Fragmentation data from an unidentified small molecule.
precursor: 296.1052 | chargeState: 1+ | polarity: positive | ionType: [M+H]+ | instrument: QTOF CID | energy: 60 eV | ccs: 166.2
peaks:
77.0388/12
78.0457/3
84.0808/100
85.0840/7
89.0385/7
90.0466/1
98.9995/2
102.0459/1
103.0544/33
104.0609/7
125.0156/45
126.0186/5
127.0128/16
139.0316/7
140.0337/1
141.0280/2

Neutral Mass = 295.0975
Precursor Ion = C15H19ClNO3+
Fragments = 139.0316 C8H8Cl+, 125.0156 C7H6Cl+, 103.0544 C8H7+, 84.0808 C5H10N+, 77.0388 C6H5+
Diagnostic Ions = 125.0156 = chlorobenzyl; 84.0808 = tetrahydropyridinium (piperidine type); 77.0388 = phenyl
Formula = C15H18ClNO3
Rdbe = 7
Groups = carboxylic acid; amide; benzene ring; piperidine; aryl chloride
Smiles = O=C(O)C1CCCCN1C(=O)CCc1ccc(Cl)cc1
Name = (2R)-1-[3-(4-chlorophenyl)propanoyl]piperidine-2-carboxylic acid
